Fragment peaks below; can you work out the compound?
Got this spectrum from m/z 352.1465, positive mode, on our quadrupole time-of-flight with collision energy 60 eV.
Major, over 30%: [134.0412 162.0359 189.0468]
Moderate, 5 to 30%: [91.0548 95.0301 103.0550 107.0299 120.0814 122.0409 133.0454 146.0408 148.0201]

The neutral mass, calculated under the [M+H]+ assumption, is 352.1465 - 1.0073 = 351.1392 Da.
Elemental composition C20H18FN3O2 (+2.6 ppm, RDBE 13), picked from 67 formulas within 10 ppm.
Interpretation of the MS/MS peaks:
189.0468 C10H6FN2O+, loss of C10H13NO
146.0408 C9H5FN+, loss of C11H14N2O2
95.0301 C6H4F+, loss of C14H15N3O2
Record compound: 4-[3-(4-fluorophenyl)-1H-pyrazole-4-carbonyl]-2-phenylmorpholine [C20H18FN3O2] O=C(c1c[nH]nc1-c1ccc(F)cc1)N1CCOC(c2ccccc2)C1
